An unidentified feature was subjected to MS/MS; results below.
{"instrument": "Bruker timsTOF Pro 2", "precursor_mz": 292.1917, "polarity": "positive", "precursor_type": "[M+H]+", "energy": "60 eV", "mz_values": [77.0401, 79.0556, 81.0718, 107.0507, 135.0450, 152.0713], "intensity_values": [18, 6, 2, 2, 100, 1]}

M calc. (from [M+H]+): 292.1917 - 1.0073 = 291.1844 Da
Entry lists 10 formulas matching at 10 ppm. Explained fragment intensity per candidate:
C14H26FNO4 -0.6 ppm, 100%
C10H25N7OS +1.0 ppm, 85%
C17H25NO3 +3.4 ppm, 100%
C12H26ClN5O +6.3 ppm, 80%
Fragment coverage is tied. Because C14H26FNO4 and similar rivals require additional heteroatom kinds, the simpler C17H25NO3 is chosen (+3.4 ppm; RDBE 6).
MS2 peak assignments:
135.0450 C8H7O2+, loss of C9H19NO
79.0556 C6H7+, loss of C11H19NO3
77.0401 C6H5+, loss of C11H21NO3
Cleavage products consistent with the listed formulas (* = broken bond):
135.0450 *C(=O)c1occ2c1CCC2
The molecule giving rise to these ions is COC1CCC(C)(CNC(=O)c2occ3c2CCC3)CC1 (C17H25NO3).
